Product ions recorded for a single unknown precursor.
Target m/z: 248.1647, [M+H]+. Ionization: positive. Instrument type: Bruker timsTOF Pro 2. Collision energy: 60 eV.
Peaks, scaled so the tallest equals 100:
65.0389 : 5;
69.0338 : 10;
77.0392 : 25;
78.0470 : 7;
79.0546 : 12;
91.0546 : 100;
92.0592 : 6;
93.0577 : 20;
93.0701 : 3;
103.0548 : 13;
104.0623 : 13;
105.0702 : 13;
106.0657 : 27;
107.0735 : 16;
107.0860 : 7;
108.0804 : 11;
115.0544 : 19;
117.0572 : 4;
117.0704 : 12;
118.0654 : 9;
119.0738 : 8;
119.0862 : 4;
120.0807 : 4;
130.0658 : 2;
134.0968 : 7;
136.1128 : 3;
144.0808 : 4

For [M+H]+ the neutral molecule weighs 248.1647 - 1.0073 = 247.1574.
Entry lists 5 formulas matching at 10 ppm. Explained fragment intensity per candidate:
C15H21NO2 +0.8 ppm, 95%
C8H21N7S -2.0 ppm, 19%
C8H18FN7O +7.0 ppm, 46%
Of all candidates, C15H21NO2 explains the product ions best (+0.8 ppm, RDBE 6).
Main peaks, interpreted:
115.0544 C9H7+, loss of C6H15NO2
107.0735 C7H9N+, loss of C8H13O2
106.0657 C7H8N+, loss of C8H14O2
105.0702 C8H9+, loss of C7H13NO2
104.0623 C8H8+, loss of C7H14NO2
103.0548 C8H7+, loss of C7H15NO2
93.0577 C6H7N+, loss of C9H15O2
91.0546 C7H7+, loss of C8H15NO2; benzyl/tropylium
77.0392 C6H5+, loss of C9H17NO2; phenyl
Matched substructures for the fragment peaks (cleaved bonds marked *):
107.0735 *Nc1ccc(C)c(*)c1
106.0657 *Nc1ccc(C)c(*)c1
91.0546 *c1ccc(C)c(*)c1
The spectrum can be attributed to N-(3-ethyl-4-methylphenyl)-2-[(3R)-oxolan-3-yl]acetamide, C15H21NO2, CCc1cc(NC(=O)CC2CCOC2)ccc1C.
